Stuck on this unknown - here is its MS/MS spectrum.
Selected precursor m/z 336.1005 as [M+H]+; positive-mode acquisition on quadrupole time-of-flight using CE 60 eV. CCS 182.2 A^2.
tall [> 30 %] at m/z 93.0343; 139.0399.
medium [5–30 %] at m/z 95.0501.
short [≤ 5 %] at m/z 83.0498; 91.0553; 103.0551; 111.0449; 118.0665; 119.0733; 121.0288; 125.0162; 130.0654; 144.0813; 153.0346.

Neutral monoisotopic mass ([M+H]+): 336.1005 - 1.0073 = 335.0932 Da
formula_candidates=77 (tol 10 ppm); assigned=C17H18ClNO4; error=+2.4 ppm; rdbe=9
Assigned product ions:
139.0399 C7H7O3+, loss of C10H12ClNO
130.0654 C9H8N+, loss of C8H11ClO4
119.0733 C8H9N+, loss of C9H10ClO4
95.0501 C6H7O+, loss of C11H12ClNO3
93.0343 C6H5O+, loss of C11H14ClNO3
In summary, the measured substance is CC(c1ccc(C(=O)O)o1)N1CCOC(c2ccc(Cl)cc2)C1, of composition C17H18ClNO4.
